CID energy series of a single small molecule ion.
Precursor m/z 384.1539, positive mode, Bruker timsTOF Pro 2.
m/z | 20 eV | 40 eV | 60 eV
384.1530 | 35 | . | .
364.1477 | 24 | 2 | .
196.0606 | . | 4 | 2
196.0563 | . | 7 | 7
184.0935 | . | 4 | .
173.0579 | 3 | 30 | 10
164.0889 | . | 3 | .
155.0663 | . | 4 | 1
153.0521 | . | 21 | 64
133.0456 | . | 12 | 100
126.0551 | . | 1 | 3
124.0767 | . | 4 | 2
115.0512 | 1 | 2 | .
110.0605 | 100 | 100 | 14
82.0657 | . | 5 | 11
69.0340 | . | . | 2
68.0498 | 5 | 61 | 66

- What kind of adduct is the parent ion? [M+H]+
- Can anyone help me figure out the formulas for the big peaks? 364.1477 C18H20F2N3O3+, 173.0579 C9H8F3+, 110.0605 C6H8NO+, 82.0657 C5H8N+, 68.0498 C4H6N+
- What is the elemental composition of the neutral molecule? C18H20F3N3O3
- What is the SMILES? Cc1noc(C)c1CN(C)C(=O)C(=O)NC(C)c1cccc(C(F)(F)F)c1
